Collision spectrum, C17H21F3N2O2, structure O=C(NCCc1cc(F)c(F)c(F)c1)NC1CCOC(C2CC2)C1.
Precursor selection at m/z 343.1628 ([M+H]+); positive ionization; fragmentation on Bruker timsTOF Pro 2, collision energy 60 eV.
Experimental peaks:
STRONG (30-100%) | 91.055 [C7H7+] 79.055 [C6H7+] 77.039 [C6H5+]
MEDIUM (5-30%) | 105.070 [C8H9+] 159.042 [C8H6F3+] 81.070 [C6H9+] 119.029 [C8H4F+] 139.036 74.060 [C3H8NO+]
WEAK (0-5%) | 103.055 95.086 [C7H11+] 83.049 [C5H7O+] 109.045 [C7H6F+] 82.065 [C5H8N+] 133.027 [C6H4F3+]
Ion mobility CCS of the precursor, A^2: 171.6
